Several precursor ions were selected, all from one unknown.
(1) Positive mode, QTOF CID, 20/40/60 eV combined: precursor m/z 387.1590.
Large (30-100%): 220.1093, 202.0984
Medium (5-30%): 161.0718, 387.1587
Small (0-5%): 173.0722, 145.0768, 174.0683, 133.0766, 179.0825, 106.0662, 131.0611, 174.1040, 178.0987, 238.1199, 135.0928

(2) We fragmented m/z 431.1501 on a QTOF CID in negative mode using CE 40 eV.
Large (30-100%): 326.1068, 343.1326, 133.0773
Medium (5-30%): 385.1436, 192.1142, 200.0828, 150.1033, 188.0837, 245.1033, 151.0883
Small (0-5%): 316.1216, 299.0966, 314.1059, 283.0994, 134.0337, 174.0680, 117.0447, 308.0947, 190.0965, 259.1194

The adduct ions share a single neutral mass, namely 386.1517 from 387.1590 as [M+H]+, 386.1519 from 431.1501 as [M+HCOO]-.
{"formula": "C20H23ClN4O2", "fragments": "from the [M+HCOO]- precursor, 385.1436 C20H22ClN4O2-; 343.1326 C18H20ClN4O-; 326.1068 C18H17ClN3O-; 192.1142 C10H14N3O-; 133.0773 C8H9N2-", "smiles": "CC(=O)NCC1CCn2ncc(C(=O)NC3CC3c3ccc(Cl)cc3)c2C1"}
